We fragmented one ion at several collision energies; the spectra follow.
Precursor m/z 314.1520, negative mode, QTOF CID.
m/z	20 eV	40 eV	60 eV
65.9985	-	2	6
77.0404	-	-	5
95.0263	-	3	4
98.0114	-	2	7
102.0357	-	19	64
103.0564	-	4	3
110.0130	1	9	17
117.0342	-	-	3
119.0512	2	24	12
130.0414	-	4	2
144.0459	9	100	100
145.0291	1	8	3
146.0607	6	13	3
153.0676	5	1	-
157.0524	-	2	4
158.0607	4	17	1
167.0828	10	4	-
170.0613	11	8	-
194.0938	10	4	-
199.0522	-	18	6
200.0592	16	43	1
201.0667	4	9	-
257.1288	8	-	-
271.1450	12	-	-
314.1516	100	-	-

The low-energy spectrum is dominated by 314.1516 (C17H20N3O3-), the high-energy spectrum by 144.0459 (C9H6NO-).
Adduct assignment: [M-H]-. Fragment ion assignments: 271.1450 C16H19N2O2-; 200.0592 C11H8N2O2-; 199.0522 C11H7N2O2-; 170.0613 C11H8NO-; 158.0607 C10H8NO-; 146.0607 C9H8NO-; 144.0459 C9H6NO-. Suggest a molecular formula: C17H21N3O3. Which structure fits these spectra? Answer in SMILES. CCC(C)C(NC(=O)Cc1cc(-c2ccccc2)on1)C(N)=O. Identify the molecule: 3-methyl-2-[2-(5-phenyl-1,2-oxazol-3-yl)acetamido]pentanamide.
